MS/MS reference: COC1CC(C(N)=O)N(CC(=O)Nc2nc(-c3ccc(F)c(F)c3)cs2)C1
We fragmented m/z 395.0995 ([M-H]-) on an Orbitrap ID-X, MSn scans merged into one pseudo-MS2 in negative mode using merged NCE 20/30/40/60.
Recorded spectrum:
big peaks (30-100%): 71.9912, 183.0773, 211.0140 [C9H5F2N2S-]. mid-size peaks (5-30%): 41.9984 [CNO-], 149.0357 [C7H5N2O2-], 395.0992 [C17H17F2N4O3S-]. small peaks (0-5%): 57.9756, 125.0357 [C5H5N2O2-].
